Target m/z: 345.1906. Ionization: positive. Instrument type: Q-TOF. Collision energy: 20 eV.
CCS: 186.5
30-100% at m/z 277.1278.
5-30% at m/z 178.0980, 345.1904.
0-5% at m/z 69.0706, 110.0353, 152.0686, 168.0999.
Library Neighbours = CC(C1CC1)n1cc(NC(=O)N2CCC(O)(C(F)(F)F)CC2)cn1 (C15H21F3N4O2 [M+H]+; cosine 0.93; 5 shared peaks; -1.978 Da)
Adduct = [M+H]+
Neutral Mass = 344.1824
Candidate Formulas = C10H28N6O5S (-2.5 ppm), C16H23F3N4O (+2.7 ppm), C15H25FN4O4 (-7.7 ppm), C11H26F2N6O2S (+7.9 ppm); 44 CHNOPSFCl formulas within 10 ppm
Formula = C16H23F3N4O
Fragments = 277.1278 C11H16F3N4O+, 178.0980 C9H12N3O+, 168.0999 C7H13F3N+
Smiles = CC(C1CC1)n1cc(NC(=O)N2CCC(C(F)(F)F)C2(C)C)cn1
